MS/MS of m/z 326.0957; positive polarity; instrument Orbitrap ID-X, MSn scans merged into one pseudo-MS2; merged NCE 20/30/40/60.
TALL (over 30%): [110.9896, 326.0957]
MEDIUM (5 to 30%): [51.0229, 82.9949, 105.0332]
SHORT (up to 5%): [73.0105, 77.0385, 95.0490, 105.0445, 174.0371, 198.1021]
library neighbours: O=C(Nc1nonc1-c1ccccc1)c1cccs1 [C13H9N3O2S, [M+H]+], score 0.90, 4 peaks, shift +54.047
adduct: [M+H]+
formula: C17H15N3O2S
diagnostic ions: 77.0385 = phenyl
groups: amide; benzene ring; pyrrolidine; thiophene
smiles: c1(C(=O)N2CCC(c3noc(-c4ccccc4)n3)C2)ccsc1
